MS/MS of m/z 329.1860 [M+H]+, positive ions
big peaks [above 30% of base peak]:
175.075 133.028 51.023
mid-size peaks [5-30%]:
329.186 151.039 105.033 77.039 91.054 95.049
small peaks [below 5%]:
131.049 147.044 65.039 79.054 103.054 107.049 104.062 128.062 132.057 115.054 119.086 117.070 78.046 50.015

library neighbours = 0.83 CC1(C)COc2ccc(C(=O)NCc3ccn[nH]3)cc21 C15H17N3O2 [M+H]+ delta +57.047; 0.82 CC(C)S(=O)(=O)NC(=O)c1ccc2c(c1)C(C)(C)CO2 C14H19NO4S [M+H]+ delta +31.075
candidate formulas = C19H24N2O3 (+0.1 ppm), C11H26ClFN6O2 (-0.8 ppm), C16H31ClF2S (-4.8 ppm), C17H29O4P (-4.9 ppm); 19 CHNOPSFCl formulas within 5 ppm
formula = C19H24N2O3
fragments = 175.075 C11H11O2+; 133.028 C8H5O2+; 105.033 C7H5O+; 77.039 C6H5+; 51.023 C4H3+
diagnostic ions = 105.033 = benzoyl, 77.039 = phenyl
rdbe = 9
groups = amide, lactam, benzene ring, piperidine
smiles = CC1(C)COc2c(C(=O)N3CCC4(CC3)CNC(=O)C4)cccc21
name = 8-(3,3-dimethyl-2,3-dihydro-1-benzofuran-7-carbonyl)-2,8-diazaspiro[4.5]decan-3-one
instrument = Orbitrap ID-X, MSn scans merged into one pseudo-MS2
collision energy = stepped or merged NCE 20/40/45/60
